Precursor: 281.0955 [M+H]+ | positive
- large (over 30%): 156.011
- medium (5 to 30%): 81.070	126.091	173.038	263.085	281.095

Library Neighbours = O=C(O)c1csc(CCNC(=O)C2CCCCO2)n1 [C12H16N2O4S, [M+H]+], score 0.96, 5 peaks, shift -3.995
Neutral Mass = 280.0882
Candidate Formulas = C13H16N2O3S (+0.2 ppm), C8H17ClN6OS (+3.3 ppm), C14H9FN6 (+3.4 ppm); 17 CHNOPSFCl formulas within 5 ppm
Formula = C13H16N2O3S
Neutral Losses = H2O (water) to 263.085
Smiles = O=C(O)c1csc(CCNC(=O)C2CC=CCC2)n1
Instrument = Orbitrap ID-X
Collision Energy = NCE 20%
